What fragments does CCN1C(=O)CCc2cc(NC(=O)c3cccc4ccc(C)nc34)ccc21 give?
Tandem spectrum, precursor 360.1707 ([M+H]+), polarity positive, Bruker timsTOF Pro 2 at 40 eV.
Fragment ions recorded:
strong (>30%): 170.062
medium (5-30%): 342.161 314.130 142.066 115.055
Ion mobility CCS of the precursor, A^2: 196.1
